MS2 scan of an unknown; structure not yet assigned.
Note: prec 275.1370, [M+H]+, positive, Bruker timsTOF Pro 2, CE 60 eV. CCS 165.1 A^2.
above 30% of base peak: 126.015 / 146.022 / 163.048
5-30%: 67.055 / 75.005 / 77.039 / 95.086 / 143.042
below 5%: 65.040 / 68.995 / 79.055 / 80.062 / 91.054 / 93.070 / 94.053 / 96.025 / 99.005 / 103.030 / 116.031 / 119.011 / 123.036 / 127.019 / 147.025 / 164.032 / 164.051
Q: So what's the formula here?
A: C13H17F3N2O
Q: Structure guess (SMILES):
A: FC(F)(F)c1ccc(NC2CCC(CO)CC2)nc1
